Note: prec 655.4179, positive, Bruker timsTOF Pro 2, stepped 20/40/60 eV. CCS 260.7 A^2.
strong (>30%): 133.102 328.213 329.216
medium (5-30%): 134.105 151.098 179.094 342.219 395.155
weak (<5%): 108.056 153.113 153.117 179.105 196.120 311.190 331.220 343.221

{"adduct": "[2M+H]+", "neutral_mass": "327.2059", "formula": "C18H25N5O", "smiles": "Cc1cc(C)c(CNC(=O)N2CCC(c3nnc[nH]3)CC2)c(C)c1"}
